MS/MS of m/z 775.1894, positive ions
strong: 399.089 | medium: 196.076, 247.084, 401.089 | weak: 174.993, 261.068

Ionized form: [2M+Na]+
Monoisotopic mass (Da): 376.0994
Write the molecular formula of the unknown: C20H16N4O2S
Substructure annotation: urea; benzene ring; thiophene
Structure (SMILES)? O=C(NCc1noc(-c2cccs2)n1)N(c1ccccc1)c1ccccc1
Instrument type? Bruker timsTOF Pro 2
Energy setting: 60 eV
CCS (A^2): 269.7
